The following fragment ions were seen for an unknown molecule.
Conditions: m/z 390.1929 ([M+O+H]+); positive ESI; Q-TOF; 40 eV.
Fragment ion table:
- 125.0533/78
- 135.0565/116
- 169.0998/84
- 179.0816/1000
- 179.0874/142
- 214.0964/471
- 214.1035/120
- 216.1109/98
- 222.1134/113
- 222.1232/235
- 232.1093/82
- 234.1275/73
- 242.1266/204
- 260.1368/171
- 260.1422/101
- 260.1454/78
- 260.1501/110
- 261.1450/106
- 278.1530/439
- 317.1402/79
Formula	C19H24FN5O2
Smiles	[nH]1nc(C(=O)N2CCCN(c3cncc(F)c3)CC2)c2c1C(C)OC(C)C2
